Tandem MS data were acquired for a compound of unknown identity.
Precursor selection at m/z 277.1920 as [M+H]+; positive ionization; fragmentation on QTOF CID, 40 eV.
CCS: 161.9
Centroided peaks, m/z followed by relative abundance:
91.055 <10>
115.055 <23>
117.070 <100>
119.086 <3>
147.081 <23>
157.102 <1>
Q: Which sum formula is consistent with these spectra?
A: C16H24N2O2
Q: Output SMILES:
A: CC(N)C1CN(Cc2cccc3c2CCOC3)CCO1
